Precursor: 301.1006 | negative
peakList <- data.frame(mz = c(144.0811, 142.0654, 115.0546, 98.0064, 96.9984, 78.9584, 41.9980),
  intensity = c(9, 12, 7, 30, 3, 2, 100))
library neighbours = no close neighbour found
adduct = [M-H]-
candidate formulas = C11H18F4N2OS (+0.9 ppm), C14H20FO4P (-1.5 ppm), C16H18N2O2S (-3.4 ppm), C7H17F2N6O3P (+3.6 ppm), C14H12F2N6 (-4.2 ppm); 24 CHNOPSFCl formulas within 5 ppm
formula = C16H18N2O2S
fragments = 142.0654 C10H8N-; 98.0064 C4H4NS-; 41.9980 CNO-
diagnostic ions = 41.9980 = cyanate
smiles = COC1(CNC(=O)Nc2cccs2)Cc2ccccc2C1
instrument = Orbitrap ID-X
collision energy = 60% (normalized)
